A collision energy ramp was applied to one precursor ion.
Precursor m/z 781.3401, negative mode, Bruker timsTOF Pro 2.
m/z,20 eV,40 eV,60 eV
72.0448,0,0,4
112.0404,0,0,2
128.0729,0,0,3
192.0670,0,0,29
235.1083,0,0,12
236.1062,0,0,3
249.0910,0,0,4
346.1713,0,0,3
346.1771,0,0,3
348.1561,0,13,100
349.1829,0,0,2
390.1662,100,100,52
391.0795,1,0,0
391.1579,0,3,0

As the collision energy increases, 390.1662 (C19H24N3O6-) gives way to 348.1561 (C17H22N3O5-) as the dominant ion.
Q: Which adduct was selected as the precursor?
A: [2M-H]-
Q: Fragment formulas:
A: 390.1662 C19H24N3O6-; 348.1561 C17H22N3O5-; 235.1083 C12H15N2O3-; 192.0670 C10H10NO3-
Q: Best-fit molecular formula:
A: C19H25N3O6
Q: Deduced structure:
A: CC(=O)N(CC(=O)O)CC1CN(C(=O)c2cccc(C(=O)N(C)C)c2)CCO1
